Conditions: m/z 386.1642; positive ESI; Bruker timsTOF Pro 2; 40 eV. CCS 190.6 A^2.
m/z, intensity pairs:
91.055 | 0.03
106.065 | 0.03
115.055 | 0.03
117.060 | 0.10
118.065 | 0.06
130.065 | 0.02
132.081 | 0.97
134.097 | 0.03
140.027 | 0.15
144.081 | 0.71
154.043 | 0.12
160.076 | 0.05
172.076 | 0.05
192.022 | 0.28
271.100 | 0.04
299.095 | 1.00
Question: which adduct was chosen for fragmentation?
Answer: [M+H]+
Question: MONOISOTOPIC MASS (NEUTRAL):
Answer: 385.1557
Question: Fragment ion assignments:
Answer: 299.095 C17H16ClN2O+; 192.022 C10H7ClNO+; 160.076 C10H10NO+; 154.043 C8H9ClN+; 144.081 C10H10N+; 140.027 C7H7ClN+; 132.081 C9H10N+; 118.065 C8H8N+
Question: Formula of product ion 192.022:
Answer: C10H7ClNO+
Question: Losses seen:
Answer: C4H9NO (morpholine) to 299.095
Question: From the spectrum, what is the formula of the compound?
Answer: C21H24ClN3O2
Question: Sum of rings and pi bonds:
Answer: 11
Question: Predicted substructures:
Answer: lactam; tertiary amine; aniline nitrogen; benzene ring; morpholine; aryl chloride
Question: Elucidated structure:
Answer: C1COCCN1Cc1ccccc1NC1CCN(c2cccc(Cl)c2)C1=O
